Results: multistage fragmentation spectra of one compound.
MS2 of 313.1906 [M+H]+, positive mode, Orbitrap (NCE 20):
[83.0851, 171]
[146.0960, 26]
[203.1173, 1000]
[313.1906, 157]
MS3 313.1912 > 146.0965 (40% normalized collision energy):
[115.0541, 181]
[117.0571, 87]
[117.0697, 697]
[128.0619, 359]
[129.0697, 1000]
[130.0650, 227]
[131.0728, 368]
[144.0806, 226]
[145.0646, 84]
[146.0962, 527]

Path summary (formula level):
C19H25N2O2+ -(C9H13NO2)-> C10H12N+
Q: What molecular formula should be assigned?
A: C19H24N2O2
Q: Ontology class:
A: Organoheterocyclic compounds > Tetrahydroisoquinolines
Q: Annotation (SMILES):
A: O=C(C1CCCCC1)N1CC(=O)N2CCc3ccccc3C2C1
Q: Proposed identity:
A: Praziquantel
